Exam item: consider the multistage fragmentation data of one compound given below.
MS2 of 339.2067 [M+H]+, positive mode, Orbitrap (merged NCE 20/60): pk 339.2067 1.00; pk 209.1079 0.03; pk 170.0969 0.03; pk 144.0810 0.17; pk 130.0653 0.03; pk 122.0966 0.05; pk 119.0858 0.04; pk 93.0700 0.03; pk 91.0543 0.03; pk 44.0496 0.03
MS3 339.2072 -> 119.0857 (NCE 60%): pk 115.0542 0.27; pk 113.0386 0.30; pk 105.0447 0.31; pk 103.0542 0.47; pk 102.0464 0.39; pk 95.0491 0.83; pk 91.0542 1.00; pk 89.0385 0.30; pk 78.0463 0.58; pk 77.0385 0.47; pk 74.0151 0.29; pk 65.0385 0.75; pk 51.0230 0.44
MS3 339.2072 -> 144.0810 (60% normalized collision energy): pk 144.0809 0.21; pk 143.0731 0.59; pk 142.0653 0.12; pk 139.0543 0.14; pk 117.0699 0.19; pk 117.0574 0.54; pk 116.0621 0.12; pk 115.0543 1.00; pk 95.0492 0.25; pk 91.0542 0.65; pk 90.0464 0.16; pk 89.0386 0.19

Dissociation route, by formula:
C21H27N2O2+ -(C12H16N2O2)-> C9H11+
C21H27N2O2+ -(C11H17NO2)-> C10H10N+
Formula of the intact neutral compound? C21H26N2O2. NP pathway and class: Alkaloids; Tryptophan alkaloids. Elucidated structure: CCC1CC2CN3CCc4c([nH]c5ccccc45)C(C(=O)OC)(C2)C13. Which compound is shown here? Coronaridine.
